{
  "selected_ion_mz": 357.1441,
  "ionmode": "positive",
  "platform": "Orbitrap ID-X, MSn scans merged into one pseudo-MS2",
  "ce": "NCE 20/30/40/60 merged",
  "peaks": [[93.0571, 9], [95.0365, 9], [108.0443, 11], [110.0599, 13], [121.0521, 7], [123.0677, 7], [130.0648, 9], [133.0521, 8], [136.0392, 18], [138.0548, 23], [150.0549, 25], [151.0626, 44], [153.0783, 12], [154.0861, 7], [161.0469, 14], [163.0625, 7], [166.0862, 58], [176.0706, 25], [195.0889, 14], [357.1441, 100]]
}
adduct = [M+H]+
formula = C19H20N2O5
smiles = COc1ccc(NC(=O)COc2cccc3c2CCNC3=O)c(OC)c1
